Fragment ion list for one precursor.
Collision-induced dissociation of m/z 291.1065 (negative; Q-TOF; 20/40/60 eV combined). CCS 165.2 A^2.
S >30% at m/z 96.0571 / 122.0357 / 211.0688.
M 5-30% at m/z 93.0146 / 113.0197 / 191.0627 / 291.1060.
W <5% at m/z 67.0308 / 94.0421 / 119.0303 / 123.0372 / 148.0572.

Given [M-H]-, one obtains M = 291.1065 + 1.0073 = 292.1138 Da.
Accurate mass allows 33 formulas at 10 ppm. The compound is C14H14F2N4O (+0.7 ppm, 9 rings plus double bonds).
Peak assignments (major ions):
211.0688 C10H9F2N2O-, loss of C4H4N2
191.0627 C10H8FN2O-, loss of C4H5FN2
122.0357 C5H4N3O-, loss of C9H9F2N
113.0197 C6H3F2-, loss of C8H10N4O
96.0571 C4H6N3-, loss of C10H7F2NO
We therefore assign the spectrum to [nH]1ccc(CNC(=O)N2CCc3c(F)ccc(F)c3C2)n1, a compound of formula C14H14F2N4O.
